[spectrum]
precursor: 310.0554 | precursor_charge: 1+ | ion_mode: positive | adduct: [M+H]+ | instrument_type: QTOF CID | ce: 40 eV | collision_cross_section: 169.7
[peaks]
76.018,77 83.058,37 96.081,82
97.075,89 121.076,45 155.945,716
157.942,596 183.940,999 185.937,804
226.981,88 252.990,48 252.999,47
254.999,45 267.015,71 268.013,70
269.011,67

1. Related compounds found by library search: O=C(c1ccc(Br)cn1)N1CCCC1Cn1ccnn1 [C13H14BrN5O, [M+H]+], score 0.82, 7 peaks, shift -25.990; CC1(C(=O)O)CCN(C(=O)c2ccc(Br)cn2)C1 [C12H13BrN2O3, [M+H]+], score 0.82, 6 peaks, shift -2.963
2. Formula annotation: C13H16BrN3O
3. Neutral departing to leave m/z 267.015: C2H5N
4. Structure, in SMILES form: O=C(c1cncc(Br)c1)N1CCN(C2CC2)CC1
